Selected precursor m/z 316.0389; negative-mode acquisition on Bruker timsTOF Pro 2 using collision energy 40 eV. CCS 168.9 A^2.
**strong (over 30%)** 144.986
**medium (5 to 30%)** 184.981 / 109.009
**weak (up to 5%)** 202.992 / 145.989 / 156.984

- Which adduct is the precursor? [M-H]-
- Neutral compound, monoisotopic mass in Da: 317.0466
- Ion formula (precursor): C13H12ClFNO5-
- Major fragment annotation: 184.981 C8H3ClFO2-, 144.986 C6H3ClFO-, 109.009 C6H2FO-
- Can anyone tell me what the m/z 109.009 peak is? C6H2FO-
- To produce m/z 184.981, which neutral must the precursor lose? C5H9NO3
- what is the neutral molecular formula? C13H13ClFNO5
- IHD? 7
- Notes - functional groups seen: carboxylic acid; amide; benzene ring; morpholine; aryl fluoride; aryl chloride
- Structure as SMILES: O=C(O)C1COCCN1C(=O)COc1ccc(F)c(Cl)c1
- Name: 4-[2-(3-chloro-4-fluorophenoxy)acetyl]morpholine-3-carboxylic acid
